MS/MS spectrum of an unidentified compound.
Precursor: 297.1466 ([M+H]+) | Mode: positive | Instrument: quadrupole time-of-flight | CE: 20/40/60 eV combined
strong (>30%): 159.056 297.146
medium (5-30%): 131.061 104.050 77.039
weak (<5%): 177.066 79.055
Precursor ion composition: C15H17N6O+
MS2 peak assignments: 159.056 C9H7N2O+; 131.061 C8H7N2+
Which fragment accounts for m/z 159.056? C9H7N2O+
Molecular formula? C15H16N6O
What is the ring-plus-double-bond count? 11
Identify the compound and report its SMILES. Cc1ccn2cc(C(=O)N3CCn4c(C)nnc4C3)nc2c1
Assigned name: 3-methyl-7-{7-methylimidazo[1,2-a]pyridine-2-carbonyl}-5H,6H,7H,8H-[1,2,4]triazolo[4,3-a]pyrazine
